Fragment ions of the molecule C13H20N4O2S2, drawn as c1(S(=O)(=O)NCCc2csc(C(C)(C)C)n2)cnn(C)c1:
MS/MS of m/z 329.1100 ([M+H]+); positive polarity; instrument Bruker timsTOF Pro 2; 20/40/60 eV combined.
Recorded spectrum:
- high (over 30%): 145.0068 [C4H5N2O2S+], 329.1110 [C13H21N4O2S2+]
- mid (5 to 30%): 85.0106, 112.0217 [C5H6NS+], 138.0374 [C7H8NS+], 153.0609 [C8H11NS+], 154.0684 [C8H12NS+], 155.0743, 156.0819, 168.0843 [C9H14NS+], 247.0575 [C9H15N2O2S2+]
CCS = 172.4
